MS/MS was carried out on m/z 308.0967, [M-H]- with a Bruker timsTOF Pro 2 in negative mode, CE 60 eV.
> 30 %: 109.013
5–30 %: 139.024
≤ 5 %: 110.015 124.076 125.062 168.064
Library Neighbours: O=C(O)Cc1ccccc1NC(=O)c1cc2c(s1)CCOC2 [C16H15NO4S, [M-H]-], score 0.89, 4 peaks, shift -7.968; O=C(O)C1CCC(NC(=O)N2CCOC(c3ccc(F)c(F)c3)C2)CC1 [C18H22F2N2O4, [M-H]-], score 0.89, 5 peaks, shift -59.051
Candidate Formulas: C15H19NO4S (+1.6 ppm), C13H22ClFNO2P (-6.8 ppm), C15H16FNO5 (+8.8 ppm), C13H18F3NO2S (+9.5 ppm); 42 CHNOPSFCl formulas within 10 ppm
Formula: C15H19NO4S
Smiles: O=C(NC1CCC(C(=O)O)CC1)c1cc2c(s1)CCOC2
